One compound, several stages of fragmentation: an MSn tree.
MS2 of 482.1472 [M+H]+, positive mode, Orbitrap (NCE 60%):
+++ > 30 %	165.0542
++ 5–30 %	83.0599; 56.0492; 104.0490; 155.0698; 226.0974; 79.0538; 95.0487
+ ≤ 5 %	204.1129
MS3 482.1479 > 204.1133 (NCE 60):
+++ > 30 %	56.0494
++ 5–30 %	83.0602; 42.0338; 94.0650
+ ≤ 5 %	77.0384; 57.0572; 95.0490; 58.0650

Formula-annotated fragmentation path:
C23H24N5O5S+ -(C12H10N2O4S)-> C11H14N3O+
Assigned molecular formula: C23H23N5O5S
Deduced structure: COc1ccc(-c2nnc(SCC(=O)Nc3c(C)n(C)n(-c4ccccc4)c3=O)o2)cc1OC
